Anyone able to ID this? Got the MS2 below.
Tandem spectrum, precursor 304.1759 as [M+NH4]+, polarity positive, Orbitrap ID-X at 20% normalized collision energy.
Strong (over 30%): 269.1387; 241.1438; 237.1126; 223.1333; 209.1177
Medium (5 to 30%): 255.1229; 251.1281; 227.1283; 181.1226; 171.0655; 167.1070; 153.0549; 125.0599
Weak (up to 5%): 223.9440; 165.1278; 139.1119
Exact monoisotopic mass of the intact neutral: 286.1416. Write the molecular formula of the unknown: C14H22O6. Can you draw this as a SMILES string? CCC(C)(C(=O)CC1C(=O)OC(C)(O)C1C)C(=O)OC. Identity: methyl 2-ethyl-4-[(3R,4R,5S)-5-hydroxy-4,5-dimethyl-2-oxooxolan-3-yl]-2-methyl-3-oxobutanoate. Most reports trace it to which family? Pleosporaceae.
